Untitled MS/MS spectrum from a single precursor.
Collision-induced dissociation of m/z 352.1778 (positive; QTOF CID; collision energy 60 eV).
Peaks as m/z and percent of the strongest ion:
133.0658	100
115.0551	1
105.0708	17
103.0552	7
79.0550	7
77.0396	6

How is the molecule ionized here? [M+H]+. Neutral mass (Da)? 351.1695. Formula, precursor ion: C19H22N5O2+. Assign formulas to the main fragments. 133.0658 C9H9O+; 105.0708 C8H9+; 103.0552 C8H7+. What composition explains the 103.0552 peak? C8H7+. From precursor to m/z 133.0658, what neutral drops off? C10H13N5O. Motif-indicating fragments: 77.0396 = phenyl. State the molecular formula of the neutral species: C19H21N5O2. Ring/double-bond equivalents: 12. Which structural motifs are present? methoxy, tertiary amine, benzene ring, pyrrolidine. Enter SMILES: COC1CC(c2nnc3cnccn23)N(Cc2ccc3c(c2)CCO3)C1. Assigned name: (2S,4R)-1-[(2,3-dihydro-1-benzofuran-5-yl)methyl]-4-methoxy-2-{[1,2,4]triazolo[4,3-a]pyrazin-3-yl}pyrrolidine.
